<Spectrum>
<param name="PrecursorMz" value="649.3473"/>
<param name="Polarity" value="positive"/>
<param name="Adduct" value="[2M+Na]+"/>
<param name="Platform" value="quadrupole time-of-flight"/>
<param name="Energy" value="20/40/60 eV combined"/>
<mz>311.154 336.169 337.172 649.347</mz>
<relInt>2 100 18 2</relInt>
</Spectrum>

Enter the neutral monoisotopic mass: 313.1790. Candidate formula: C18H23N3O2. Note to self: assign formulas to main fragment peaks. 336.169 C18H23N3NaO2+.
